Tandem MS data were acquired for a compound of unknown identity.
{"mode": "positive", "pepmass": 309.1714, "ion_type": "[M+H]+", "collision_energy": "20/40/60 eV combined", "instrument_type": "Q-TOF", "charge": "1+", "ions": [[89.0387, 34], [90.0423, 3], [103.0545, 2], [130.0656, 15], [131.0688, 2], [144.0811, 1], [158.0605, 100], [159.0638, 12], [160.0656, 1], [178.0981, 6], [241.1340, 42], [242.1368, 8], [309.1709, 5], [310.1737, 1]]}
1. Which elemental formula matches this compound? C18H20N4O
2. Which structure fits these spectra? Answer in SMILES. Cn1c(C(=O)N2CCCC2Cn2cccn2)cc2ccccc21
